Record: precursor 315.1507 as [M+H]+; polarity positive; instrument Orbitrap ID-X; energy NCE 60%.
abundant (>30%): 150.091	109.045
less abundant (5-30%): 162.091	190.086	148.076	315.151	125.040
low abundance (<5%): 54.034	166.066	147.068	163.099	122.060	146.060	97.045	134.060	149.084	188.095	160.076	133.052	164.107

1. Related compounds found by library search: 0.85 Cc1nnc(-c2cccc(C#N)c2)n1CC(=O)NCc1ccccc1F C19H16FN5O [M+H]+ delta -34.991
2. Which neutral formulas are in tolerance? C19H23O2P (-0.5 ppm), C9H21F2N6O2P (+0.8 ppm), C11H19FN8S (-1.0 ppm), C18H19FN2O2 (+1.2 ppm), C12H25Cl2FN4 (-1.9 ppm); 21 CHNOPSFCl formulas within 5 ppm
3. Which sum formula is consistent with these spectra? C18H19FN2O2
4. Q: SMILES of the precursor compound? O=C(COc1ccnc2c1CCCC2)NCc1ccccc1F
